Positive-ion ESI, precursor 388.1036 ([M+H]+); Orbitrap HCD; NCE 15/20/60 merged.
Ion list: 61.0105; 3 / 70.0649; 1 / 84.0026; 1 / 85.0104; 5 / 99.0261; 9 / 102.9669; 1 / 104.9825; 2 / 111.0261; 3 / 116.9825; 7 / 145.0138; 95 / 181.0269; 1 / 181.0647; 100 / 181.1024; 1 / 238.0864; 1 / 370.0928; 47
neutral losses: H2O (water) to 370.0928
formula: C20H21NO3S2
smiles: O=C(NCC1(O)CSCCSC1)C1c2ccccc2Oc2ccccc21
name: N-[(6-hydroxy-1,4-dithiepan-6-yl)methyl]-9H-xanthene-9-carboxamide
